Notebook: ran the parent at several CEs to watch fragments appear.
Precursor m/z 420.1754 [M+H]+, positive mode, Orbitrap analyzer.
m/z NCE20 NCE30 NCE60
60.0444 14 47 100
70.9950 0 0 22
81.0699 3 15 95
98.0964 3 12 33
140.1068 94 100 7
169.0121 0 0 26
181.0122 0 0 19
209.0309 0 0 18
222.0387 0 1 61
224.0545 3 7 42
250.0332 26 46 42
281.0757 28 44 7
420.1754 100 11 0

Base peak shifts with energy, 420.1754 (C21H27FN3O3S+) first, then 60.0444 (C2H6NO+) at the top of the ramp.
FRAGMENTS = 281.0757 C13H14FN2O2S+; 250.0332 C12H9FNO2S+; 224.0545 C11H11FNOS+; 222.0387 C11H9FNOS+; 209.0309 C10H8FNOS+; 140.1068 C8H14NO+; 98.0964 C6H12N+; 81.0699 C6H9+
FORMULA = C21H26FN3O3S
SMILES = COc1ccc(-c2nc(C)c(C(=O)N(C)C3CCC(NC(C)=O)CC3)s2)c(F)c1
